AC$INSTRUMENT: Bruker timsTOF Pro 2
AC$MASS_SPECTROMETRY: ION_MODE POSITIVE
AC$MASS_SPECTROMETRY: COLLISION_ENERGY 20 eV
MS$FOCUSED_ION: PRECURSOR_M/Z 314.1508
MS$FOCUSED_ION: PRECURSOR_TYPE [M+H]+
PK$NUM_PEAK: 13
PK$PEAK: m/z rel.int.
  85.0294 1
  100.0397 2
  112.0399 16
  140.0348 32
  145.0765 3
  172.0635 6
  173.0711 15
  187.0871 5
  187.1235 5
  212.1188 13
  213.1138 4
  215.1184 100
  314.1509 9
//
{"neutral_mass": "313.1426", "fragments": "215.1184 C13H15N2O+; 140.0348 C6H6NO3+; 112.0399 C5H6NO2+", "formula": "C17H19N3O3", "rdbe": "10", "name": "2-[(5-methyl-1,2-oxazol-3-yl)oxy]-N-(1-propyl-1H-indol-5-yl)acetamide", "smiles": "CCCn1ccc2cc(NC(=O)COc3cc(C)on3)ccc21"}
